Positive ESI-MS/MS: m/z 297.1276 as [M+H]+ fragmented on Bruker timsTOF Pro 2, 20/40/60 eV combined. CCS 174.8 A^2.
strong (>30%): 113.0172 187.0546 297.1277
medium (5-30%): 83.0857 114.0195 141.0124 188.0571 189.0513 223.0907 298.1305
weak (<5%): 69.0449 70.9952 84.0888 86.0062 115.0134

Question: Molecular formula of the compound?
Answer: C14H20N2O3S
Question: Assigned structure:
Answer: O=C(Nc1nc(CC(=O)OCC)cs1)C1CCCCC1
Question: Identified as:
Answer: ethyl 2-(2-cyclohexaneamido-1,3-thiazol-4-yl)acetate
